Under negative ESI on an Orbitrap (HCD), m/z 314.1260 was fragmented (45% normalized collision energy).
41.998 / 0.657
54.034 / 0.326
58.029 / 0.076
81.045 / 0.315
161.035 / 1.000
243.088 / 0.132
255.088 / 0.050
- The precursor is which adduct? [M-H]-
- Monoisotopic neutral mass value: 315.1331
- Formula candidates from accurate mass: C15H17N5O3 (+0.4 ppm), C12H21ClF3N3O (+2.4 ppm), C12H18FN5O4 (-3.2 ppm), C9H18N9O2P (+3.7 ppm), C10H26ClN5S2 (+4.6 ppm); 19 CHNOPSFCl formulas within 5 ppm
- Composition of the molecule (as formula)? C15H17N5O3
- Major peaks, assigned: 81.045 C4H5N2-; 54.034 C3H4N-; 41.998 CNO-
- Equivalents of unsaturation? 10
- Structure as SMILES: Cn1nccc1C(=O)Nc1ccc(C(=O)NCCC(N)=O)cc1
